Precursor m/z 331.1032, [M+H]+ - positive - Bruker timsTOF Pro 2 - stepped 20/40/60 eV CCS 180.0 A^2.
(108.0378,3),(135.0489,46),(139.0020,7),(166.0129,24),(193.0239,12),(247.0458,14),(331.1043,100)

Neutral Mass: 330.0951
Formula: C16H15FN4OS
Smiles: C12(CC1)CN(c1nn3cc(-c4ccc(F)cc4)nc3s1)CC2O
